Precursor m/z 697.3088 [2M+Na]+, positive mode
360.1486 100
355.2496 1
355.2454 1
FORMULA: C20H20FN3O
INSTRUMENT: Bruker timsTOF Pro 2
COLLISION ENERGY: 40 eV
CCS: 272.7
